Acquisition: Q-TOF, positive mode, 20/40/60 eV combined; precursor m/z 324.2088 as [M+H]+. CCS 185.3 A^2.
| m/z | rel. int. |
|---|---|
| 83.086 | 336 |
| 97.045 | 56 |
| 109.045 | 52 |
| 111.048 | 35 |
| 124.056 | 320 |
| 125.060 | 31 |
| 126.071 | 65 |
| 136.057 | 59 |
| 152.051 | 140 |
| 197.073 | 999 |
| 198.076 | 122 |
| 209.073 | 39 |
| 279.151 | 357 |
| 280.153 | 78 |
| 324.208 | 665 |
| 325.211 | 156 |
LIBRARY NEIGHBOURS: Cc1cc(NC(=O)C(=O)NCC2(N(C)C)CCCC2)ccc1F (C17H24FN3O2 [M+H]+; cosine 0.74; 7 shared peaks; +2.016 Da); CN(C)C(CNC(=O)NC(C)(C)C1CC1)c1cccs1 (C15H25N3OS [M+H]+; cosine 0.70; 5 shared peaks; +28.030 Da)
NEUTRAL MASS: 323.2009
FORMULA: C17H26FN3O2
FRAGMENTS: 279.151 C15H20FN2O2+; 197.073 C9H10FN2O2+; 152.051 C8H7FNO+; 136.057 C8H7FN+; 126.071 C7H9FN+; 124.056 C7H7FN+; 97.045 C6H6F+; 83.086 C6H11+
DIAGNOSTIC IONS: 109.045 = fluorobenzyl
GROUPS: amide; tertiary amine; benzene ring; aryl fluoride
SMILES: CCC(CC)(CNC(=O)C(=O)Nc1ccc(F)c(C)c1)N(C)C
